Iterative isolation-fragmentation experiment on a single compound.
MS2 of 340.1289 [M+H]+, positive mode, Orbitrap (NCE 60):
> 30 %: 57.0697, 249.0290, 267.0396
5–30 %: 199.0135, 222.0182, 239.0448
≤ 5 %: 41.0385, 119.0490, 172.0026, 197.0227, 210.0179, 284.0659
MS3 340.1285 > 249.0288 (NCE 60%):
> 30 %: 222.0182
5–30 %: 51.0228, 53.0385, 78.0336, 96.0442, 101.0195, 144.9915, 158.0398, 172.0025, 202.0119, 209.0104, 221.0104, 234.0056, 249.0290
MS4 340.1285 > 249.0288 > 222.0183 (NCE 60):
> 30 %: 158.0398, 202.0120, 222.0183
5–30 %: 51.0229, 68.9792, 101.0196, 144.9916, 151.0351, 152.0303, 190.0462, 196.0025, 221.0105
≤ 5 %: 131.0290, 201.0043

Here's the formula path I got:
C16H20F2N3OS+ -(C4H13NO)-> C12H7F2N2S+ -(CHN)-> C11H6F2NS+
Question: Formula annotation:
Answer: C16H19F2N3OS
Question: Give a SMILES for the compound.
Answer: O=C(NC(C)(C)C)C1CCN(c2nc3c(F)cc(F)cc3s2)C1
